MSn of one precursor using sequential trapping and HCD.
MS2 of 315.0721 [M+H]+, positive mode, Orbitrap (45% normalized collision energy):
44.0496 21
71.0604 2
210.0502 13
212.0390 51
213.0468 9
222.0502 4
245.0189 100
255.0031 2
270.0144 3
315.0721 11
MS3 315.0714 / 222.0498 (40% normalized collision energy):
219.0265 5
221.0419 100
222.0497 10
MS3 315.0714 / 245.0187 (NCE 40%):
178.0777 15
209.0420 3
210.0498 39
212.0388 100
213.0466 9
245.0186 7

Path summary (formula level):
C17H16ClN2S+, minus C2H6ClN2 gives C15H10S+
C17H16ClN2S+, minus C3H6N2 gives C14H10ClS+
Question: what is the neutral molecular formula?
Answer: C17H15ClN2S
Question: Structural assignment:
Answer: Clc1ccc2c(c1)C(C1=NCCN1)c1ccccc1CS2
